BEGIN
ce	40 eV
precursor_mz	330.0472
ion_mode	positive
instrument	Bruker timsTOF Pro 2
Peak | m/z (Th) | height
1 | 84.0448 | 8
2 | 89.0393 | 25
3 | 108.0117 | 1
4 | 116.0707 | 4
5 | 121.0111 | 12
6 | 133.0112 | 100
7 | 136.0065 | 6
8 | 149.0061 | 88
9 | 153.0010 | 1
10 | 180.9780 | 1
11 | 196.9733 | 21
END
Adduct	[M+H]+
Formula	C13H15NO5S2
Groups	ester, alcohol, methoxy, sulfonamide, benzene ring, thiophene
Smiles	c1cccc2c(S(=O)(=O)NC(C)(CO)C(=O)OC)csc12
